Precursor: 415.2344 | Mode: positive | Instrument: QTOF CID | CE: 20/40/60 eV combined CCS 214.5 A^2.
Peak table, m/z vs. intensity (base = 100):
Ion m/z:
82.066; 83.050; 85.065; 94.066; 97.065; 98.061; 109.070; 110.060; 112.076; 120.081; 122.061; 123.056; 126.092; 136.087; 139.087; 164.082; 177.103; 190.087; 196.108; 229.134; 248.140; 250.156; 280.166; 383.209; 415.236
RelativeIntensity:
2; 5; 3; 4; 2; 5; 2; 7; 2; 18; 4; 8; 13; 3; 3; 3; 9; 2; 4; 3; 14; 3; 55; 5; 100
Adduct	[M+H]+
Formula	C22H30N4O4
Groups	amide, methoxy, tertiary amine, benzene ring, piperidine
Smiles	COC1(c2nc(C3CCOCC3)no2)CCN(CC(=O)N(C)c2ccccc2)CC1
Name	2-{4-methoxy-4-[3-(oxan-4-yl)-1,2,4-oxadiazol-5-yl]piperidin-1-yl}-N-methyl-N-phenylacetamide
